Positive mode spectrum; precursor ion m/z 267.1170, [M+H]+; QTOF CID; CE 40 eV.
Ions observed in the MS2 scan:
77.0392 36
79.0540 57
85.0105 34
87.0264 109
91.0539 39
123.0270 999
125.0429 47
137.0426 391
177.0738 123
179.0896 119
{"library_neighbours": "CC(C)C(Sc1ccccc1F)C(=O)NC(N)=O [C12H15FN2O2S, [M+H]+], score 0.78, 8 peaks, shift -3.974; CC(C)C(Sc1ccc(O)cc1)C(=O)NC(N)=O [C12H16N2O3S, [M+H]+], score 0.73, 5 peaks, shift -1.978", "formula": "C13H18N2O2S", "smiles": "Cc1ccc(SC(C(=O)NC(N)=O)C(C)C)cc1", "name": "{3-methyl-2-[(4-methylphenyl)sulfanyl]butanoyl}urea"}
